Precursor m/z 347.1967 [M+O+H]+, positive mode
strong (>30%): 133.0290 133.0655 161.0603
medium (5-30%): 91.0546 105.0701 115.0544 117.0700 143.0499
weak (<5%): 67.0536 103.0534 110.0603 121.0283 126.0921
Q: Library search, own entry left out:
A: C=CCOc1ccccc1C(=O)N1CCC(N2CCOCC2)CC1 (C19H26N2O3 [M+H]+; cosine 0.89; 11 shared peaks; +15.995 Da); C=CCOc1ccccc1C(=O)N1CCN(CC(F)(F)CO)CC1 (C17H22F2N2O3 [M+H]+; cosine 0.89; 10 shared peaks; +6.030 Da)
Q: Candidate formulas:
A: C19H26N2O3 (+0.5 ppm), C12H26N8OS (-1.6 ppm), C15H30F3O2P (+2.9 ppm), C19H29ClF2 (+5.8 ppm), C16H30N2O3S (-9.7 ppm); 25 CHNOPSFCl formulas within 10 ppm
Q: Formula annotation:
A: C19H26N2O3
Q: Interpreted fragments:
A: 161.0603 C10H9O2+; 143.0499 C10H7O+; 133.0655 C9H9O+; 133.0290 C8H5O2+; 117.0700 C9H9+; 115.0544 C9H7+; 105.0701 C8H9+; 91.0546 C7H7+
Q: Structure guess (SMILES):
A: C=CCOc1ccccc1C(=O)N1CCC(N2CCC(O)C2)CC1
Q: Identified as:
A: 1-{1-[2-(prop-2-en-1-yloxy)benzoyl]piperidin-4-yl}pyrrolidin-3-ol
Q: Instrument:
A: Bruker timsTOF Pro 2
Q: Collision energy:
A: 40 eV
Q: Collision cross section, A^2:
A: 181.8
